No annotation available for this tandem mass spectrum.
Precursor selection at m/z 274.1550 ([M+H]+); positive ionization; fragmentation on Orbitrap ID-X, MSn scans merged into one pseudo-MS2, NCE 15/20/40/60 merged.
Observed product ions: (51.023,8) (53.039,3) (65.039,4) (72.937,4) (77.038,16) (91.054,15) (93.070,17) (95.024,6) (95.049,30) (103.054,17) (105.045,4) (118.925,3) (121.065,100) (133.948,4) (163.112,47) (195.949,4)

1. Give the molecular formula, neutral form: C15H19N3O2
2. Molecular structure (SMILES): c1(C(=O)NC(C)c2ccc(OC(C)C)cc2)cn[nH]c1
